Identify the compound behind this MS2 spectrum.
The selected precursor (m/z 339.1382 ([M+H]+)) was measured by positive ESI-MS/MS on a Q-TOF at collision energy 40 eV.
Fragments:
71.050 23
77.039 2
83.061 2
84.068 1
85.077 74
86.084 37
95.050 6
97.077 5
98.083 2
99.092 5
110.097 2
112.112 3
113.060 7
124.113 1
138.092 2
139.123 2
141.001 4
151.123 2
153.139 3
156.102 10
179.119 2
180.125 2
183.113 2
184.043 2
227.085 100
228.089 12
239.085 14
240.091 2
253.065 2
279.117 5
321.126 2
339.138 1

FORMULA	C16H22N2O4S
GROUPS	carboxylic acid, tertiary amine, sulfonamide, benzene ring, piperazine
SMILES	O=C(O)CC1(CN2CCN(S(=O)(=O)c3ccccc3)CC2)CC1
NAME	2-(1-{[4-(benzenesulfonyl)piperazin-1-yl]methyl}cyclopropyl)acetic acid
